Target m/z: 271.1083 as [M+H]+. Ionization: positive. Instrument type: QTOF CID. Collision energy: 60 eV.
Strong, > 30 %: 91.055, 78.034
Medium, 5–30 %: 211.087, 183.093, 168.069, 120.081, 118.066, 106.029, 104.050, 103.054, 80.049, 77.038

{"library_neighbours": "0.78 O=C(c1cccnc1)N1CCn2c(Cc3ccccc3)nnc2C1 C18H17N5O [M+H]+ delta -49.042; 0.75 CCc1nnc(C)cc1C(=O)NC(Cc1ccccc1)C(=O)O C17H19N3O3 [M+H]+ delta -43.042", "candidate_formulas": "C7H16ClFN6O2 (+1.1 ppm), C15H14N2O3 (+2.2 ppm), C10H15ClN6O (+5.3 ppm), C10H14F4N2O2 (+7.0 ppm), C7H19ClN6OS (-7.2 ppm); 28 CHNOPSFCl formulas within 10 ppm", "formula": "C15H14N2O3", "diagnostic_ions": "77.038 = phenyl", "groups": "carboxylic acid; amide; benzene ring; pyridine", "smiles": "Cc1ccc(N(C)C(=O)c2cccnc2)c(C(=O)O)c1"}
